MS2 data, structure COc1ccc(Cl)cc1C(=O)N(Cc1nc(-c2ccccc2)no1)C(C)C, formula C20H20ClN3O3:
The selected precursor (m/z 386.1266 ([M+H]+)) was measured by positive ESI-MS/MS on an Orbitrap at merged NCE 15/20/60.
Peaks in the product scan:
DOMINANT (>30%): m/z 169.005
INTERMEDIATE (5-30%): m/z 125.987; 139.006; 386.128
MINOR (<5%): m/z 95.049; 113.015; 129.010; 171.992
